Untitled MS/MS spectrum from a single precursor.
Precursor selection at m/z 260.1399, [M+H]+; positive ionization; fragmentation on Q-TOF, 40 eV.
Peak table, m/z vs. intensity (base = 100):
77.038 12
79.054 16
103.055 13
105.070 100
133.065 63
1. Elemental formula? C14H17N3O2
2. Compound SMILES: Cc1cc(C)cc(C(=O)N(C)CCc2ncon2)c1
